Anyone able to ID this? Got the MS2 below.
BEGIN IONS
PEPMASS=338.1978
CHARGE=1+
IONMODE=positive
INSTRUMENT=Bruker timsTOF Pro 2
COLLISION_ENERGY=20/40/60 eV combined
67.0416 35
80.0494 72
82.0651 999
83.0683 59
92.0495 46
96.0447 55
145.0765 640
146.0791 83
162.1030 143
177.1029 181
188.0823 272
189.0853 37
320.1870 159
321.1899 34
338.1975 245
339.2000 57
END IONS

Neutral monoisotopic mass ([M+H]+): 338.1978 - 1.0073 = 337.1905 Da
Got 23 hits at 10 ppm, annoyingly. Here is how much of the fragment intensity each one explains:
C19H23N5O +0.8 ppm, 91%
C16H24FN5O2 -2.6 ppm, 94%
C17H28N3O2P -4.1 ppm, 91%
Tie-break: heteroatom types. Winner C19H23N5O (+0.8 ppm, RDBE 11); runner-up C16H24FN5O2 needs more element kinds.
Explained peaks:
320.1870 C19H22N5+, loss of water (H2O)
188.0823 C10H10N3O+, loss of C9H14N2
177.1029 C10H13N2O+, loss of C9H11N3
162.1030 C9H12N3+, loss of C10H12N2O
145.0765 C9H9N2+, loss of C10H15N3O
96.0447 C5H6NO+, loss of C14H18N4
92.0495 C6H6N+, loss of C13H18N4O
82.0651 C5H8N+, loss of C14H16N4O
80.0494 C5H6N+, loss of C14H18N4O
The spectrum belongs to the C19H23N5O compound CC(NC(=O)c1cccn1C1CCNCC1)c1nc2ccccc2[nH]1.
